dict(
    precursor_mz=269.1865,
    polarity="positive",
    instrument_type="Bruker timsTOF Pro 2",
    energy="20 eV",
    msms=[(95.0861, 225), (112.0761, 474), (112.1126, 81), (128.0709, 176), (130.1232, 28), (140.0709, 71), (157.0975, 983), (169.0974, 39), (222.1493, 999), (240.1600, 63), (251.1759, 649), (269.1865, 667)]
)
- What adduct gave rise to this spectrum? [M+H]+
- Calc. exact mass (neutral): 268.1787
- Neutral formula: C14H24N2O3
- Main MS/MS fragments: 251.1759 C14H23N2O2+, 222.1493 C13H20NO2+, 157.0975 C7H13N2O2+, 112.0761 C6H10NO+, 95.0861 C7H11+
- Output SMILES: CC1(C(=O)NCC2(CO)CCCC2)CCC(=O)NC1
